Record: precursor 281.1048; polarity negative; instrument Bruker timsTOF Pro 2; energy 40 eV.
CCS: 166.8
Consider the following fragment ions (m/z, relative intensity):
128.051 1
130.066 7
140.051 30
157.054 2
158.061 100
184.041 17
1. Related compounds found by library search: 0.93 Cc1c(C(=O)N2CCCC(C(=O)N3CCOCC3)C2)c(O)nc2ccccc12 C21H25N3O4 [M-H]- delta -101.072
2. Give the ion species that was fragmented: [M-H]-
3. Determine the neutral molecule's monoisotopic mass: 282.1117
4. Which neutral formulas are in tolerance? C15H14N4O2 (+1.4 ppm), C7H15F5N4O2 (+2.0 ppm), C8H11FN10O (+6.9 ppm), C9H19ClN4O4 (+9.2 ppm); 26 CHNOPSFCl formulas within 10 ppm
5. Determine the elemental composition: C15H14N4O2
6. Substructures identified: amide; benzene ring; pyridine; pyrazole
7. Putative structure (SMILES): Cc1c(C(=O)Nc2cnn(C)c2)c(O)nc2ccccc12
8. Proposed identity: 2-hydroxy-4-methyl-N-(1-methyl-1H-pyrazol-4-yl)quinoline-3-carboxamide
